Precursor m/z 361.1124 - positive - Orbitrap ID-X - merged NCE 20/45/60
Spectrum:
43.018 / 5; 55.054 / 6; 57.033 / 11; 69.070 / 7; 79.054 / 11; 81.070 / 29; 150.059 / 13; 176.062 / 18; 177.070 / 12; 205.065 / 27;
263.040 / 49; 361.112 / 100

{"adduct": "[M+H]+", "formula": "C17H17FN4O2S", "rdbe": "11", "smiles": "O=c1c2nnc(SCC3CCCOC3)n2ccn1-c1ccc(F)cc1"}
